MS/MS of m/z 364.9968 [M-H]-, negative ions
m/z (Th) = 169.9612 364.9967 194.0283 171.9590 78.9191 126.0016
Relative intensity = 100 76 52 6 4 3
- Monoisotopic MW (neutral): 366.0038
- Composition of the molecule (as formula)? C15H15BrN2O2S
- Identify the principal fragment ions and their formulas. 194.0283 C9H8NO2S-; 169.9612 C6H5BrN-; 126.0016 C5H4NOS-; 78.9191 Br-
- Degrees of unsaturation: 9
- Propose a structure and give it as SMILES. O=C(CCCNC(=O)c1ccsc1)Nc1ccc(Br)cc1
- Substance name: N-(4-bromophenyl)-4-[(thiophen-3-yl)formamido]butanamide
- Instrument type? Bruker timsTOF Pro 2
- CE: 20 eV
- CCS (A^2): 177.2
